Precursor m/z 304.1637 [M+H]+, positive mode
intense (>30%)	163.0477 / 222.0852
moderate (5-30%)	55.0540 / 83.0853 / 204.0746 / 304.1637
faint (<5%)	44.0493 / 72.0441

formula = C14H20F3N3O
fragments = 222.0852 C8H11F3N3O+; 204.0746 C8H9F3N3+; 163.0477 C6H6F3N2+; 83.0853 C6H11+; 55.0540 C4H7+
rdbe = 5
smiles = C(F)(F)(F)c1cc(C)n(CC(=O)N(C)C2CCCCC2)n1
name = N-cyclohexyl-N-methyl-2-[5-methyl-3-(trifluoromethyl)-1H-pyrazol-1-yl]acetamide
instrument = Orbitrap ID-X
collision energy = merged NCE 20/30/60
